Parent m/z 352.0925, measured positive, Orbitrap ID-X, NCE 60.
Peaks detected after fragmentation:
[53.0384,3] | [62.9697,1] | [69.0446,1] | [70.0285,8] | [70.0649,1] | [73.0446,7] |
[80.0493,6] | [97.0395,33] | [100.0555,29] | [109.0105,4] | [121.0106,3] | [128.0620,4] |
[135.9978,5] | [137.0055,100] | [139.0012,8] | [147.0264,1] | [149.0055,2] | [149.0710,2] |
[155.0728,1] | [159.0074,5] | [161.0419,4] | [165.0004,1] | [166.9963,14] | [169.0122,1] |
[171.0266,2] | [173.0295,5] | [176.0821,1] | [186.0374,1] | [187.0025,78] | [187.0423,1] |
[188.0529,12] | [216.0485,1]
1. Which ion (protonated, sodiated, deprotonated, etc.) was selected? [M+H]+
2. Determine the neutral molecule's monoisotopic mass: 351.0853
3. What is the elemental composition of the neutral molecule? C16H15F2N3O2S
4. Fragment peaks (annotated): 188.0529 C11H10NS+; 187.0025 C8H5F2OS+; 166.9963 C8H4FOS+; 139.0012 C7H4FS+; 137.0055 C7H5OS+; 97.0395 C4H5N2O+; 80.0493 C5H6N+; 70.0285 C3H4NO+
5. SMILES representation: O=C(c1ccccc1SC(F)F)N1CCC(Oc2ccncn2)C1
